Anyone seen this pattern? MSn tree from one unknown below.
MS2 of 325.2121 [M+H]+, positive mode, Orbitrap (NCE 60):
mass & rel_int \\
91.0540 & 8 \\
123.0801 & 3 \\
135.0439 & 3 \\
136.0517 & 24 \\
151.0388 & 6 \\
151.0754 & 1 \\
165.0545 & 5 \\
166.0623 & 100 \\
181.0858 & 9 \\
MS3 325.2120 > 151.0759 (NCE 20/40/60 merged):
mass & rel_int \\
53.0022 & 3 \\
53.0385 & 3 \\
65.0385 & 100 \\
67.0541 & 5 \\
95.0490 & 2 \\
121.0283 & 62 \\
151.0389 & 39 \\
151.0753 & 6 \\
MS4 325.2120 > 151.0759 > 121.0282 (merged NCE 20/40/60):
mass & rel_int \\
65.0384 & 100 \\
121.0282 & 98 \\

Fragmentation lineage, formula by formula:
C17H29N2O4+ -(C8H18N2O2)-> C9H11O2+ -(C2H6)-> C7H5O2+
1. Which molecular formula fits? C17H28N2O4
2. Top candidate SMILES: c1cc(OC)c(OC)c(OC)c1CNCCCN1CCOCC1
